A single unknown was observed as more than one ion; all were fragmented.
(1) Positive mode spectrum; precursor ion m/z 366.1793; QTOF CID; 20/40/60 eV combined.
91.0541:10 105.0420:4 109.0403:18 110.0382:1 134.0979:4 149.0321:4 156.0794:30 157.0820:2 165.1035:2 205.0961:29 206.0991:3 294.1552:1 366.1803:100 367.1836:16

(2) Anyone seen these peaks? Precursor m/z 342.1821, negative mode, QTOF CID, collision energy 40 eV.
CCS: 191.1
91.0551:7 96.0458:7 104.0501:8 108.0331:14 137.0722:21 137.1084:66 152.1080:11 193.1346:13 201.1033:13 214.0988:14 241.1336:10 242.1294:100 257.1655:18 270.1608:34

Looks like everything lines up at 343.1901 from 366.1793 as [M+Na]+; 343.1894 from 342.1821 as [M-H]- neutral.
Formula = C19H25N3O3
Fragments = from the [M-H]- precursor, 270.1608 C16H20N3O-, 242.1294 C14H16N3O-, 214.0988 C12H12N3O-, 137.1084 C8H13N2-, 108.0331 C5H4N2O-
Smiles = Cc1nn(C(C)(C)C)cc1C(=O)N(Cc1ccccc1)C(C)C(=O)O
